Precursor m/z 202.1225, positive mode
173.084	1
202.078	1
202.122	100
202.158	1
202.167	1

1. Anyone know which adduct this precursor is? [M+H]+
2. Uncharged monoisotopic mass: 201.1154
3. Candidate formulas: C13H15NO (-0.7 ppm)
4. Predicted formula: C13H15NO
5. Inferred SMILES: CCCc1cc(=O)c2ccccc2n1C
6. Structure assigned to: Leptomerine
7. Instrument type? Orbitrap ID-X
8. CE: NCE 20%
